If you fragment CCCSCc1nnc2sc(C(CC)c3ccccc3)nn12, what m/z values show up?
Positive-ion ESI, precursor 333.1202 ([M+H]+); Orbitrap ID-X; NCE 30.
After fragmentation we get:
83.990 78
91.054 12 C7H7+
119.085 11 C9H11+
147.091 2
232.091 5
257.086 100 C13H13N4S+
258.094 3 C13H14N4S+
333.120 27 C16H21N4S2+
